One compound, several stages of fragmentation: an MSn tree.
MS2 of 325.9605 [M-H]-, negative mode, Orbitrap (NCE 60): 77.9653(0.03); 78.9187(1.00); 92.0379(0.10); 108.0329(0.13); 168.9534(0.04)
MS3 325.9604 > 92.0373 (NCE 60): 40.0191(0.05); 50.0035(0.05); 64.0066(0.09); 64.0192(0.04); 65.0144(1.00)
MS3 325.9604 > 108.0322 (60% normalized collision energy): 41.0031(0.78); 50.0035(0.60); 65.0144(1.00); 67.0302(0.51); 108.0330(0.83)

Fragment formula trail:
C11H9BrN3O2S- -(C6H5BrNO2S)-> C5H4N2-
{"formula": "C11H10BrN3O2S", "smiles": "NS(=O)(=O)c1cnccc1Nc1cccc(Br)c1"}
